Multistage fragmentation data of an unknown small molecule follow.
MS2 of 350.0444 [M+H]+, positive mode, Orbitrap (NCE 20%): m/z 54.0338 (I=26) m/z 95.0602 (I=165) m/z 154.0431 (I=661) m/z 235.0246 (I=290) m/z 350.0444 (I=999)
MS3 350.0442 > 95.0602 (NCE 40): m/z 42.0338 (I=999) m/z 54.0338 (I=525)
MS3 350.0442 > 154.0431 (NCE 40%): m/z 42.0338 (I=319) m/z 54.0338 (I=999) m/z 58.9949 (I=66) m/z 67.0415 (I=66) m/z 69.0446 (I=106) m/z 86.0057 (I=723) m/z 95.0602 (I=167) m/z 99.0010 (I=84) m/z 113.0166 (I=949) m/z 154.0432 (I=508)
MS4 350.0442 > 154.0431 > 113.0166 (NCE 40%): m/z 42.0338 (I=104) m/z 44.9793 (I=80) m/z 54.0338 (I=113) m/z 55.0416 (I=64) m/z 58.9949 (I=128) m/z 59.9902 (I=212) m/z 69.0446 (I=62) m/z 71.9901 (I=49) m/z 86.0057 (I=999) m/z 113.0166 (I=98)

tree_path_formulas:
C12H12ClF3N5S+ -(C6H4ClF3N2)-> C6H8N3S+ -(C2H3N)-> C4H5N2S+
Formula: C12H11ClF3N5S. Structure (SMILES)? n1nc(N2CC(Nc3ncc(C(F)(F)F)cc3Cl)C2)sc1C.
